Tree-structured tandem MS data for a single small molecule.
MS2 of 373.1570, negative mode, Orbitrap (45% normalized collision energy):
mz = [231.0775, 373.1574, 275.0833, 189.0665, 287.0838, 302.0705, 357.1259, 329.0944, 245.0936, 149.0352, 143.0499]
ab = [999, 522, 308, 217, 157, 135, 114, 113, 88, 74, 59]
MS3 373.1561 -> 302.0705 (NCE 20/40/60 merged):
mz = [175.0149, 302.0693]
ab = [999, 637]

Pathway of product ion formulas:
C23H21N2O3- -(C5H11)-> C18H10N2O3-
1. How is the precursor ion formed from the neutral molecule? [M-H]-
2. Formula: C23H22N2O3
3. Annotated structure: O=C(Nc1ccc(N2CCCCC2=O)c(OC)c1)c1cccc2ccccc12
